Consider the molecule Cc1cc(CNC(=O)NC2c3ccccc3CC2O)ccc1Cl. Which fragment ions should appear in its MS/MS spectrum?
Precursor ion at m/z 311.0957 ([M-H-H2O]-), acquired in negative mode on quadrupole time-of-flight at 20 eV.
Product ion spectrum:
130.066	843	C9H8N-
152.027	117	C8H7ClN-
180.022	128	C9H7ClNO-
311.096	999	C18H16ClN2O-
CCS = 181.3
